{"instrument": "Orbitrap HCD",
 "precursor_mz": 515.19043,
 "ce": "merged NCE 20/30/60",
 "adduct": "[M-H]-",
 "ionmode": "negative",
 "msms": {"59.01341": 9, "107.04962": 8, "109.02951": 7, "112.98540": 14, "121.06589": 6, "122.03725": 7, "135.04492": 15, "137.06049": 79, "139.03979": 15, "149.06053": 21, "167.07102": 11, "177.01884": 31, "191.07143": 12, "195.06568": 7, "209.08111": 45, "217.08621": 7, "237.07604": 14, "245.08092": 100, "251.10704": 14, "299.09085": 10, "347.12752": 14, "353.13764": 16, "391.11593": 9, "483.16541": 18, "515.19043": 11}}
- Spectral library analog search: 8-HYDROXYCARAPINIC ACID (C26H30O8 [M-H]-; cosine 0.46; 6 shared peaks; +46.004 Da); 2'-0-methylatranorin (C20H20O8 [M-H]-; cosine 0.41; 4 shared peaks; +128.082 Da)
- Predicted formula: C27H32O10
- Major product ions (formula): 483.16541 C26H27O9-, 353.13764 C21H21O5-, 245.08092 C14H13O4-, 209.08111 C11H13O4-, 149.06053 C9H9O2-, 139.03979 C7H7O3-, 137.06049 C8H9O2-, 135.04492 C8H7O2-
- Ontology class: Eicosanoids
- From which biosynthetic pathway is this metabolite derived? Terpenoids > Triterpenoids > Limonoids
- Any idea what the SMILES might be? COC(=O)C(O)C1C2(C)CC3(O)C(C(=O)C2O)C24OC25CC(=O)OC(c2ccoc2)C5(C)CCC4C13C
